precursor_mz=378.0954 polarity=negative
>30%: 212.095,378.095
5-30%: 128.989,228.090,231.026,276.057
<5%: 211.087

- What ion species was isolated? [M-H]-
- Possible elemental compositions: C17H21N3O3S2 (+0.6 ppm), C16H23ClFNO4S (+1.7 ppm), C18H22NO4PS (+5.2 ppm), C12H25Cl2FN3O3P (+8.5 ppm); 131 CHNOPSFCl formulas within 10 ppm
- Formula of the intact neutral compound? C17H21N3O3S2
- Elemental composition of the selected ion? C17H20N3O3S2-
- Annotate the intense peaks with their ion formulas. 231.026 C8H11N2O2S2-, 212.095 C13H12N2O-, 128.989 C4H3NO2S-
- Suggested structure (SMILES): CCc1cccc(NC(=O)c2cc(S(=O)(=O)N3CCSCC3)c[nH]2)c1
- Instrument: Bruker timsTOF Pro 2
- Energy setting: 40 eV
- CCS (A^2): 197.3
